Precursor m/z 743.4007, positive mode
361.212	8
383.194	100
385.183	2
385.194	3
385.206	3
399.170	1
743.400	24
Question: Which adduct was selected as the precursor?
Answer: [2M+Na]+
Question: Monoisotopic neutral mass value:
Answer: 360.2049
Question: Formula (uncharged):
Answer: C20H28N2O4
Question: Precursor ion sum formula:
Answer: C40H56N4NaO8+
Question: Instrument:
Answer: Bruker timsTOF Pro 2
Question: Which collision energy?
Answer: 20 eV
Question: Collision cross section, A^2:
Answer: 265.2
